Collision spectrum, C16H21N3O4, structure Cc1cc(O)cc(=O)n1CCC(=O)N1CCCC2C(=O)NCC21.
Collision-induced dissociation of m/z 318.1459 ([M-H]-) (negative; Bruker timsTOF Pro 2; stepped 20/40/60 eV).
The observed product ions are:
m/z	RelativeIntensity
80.0506	6
82.0303	6
124.0408	100
318.1468	4
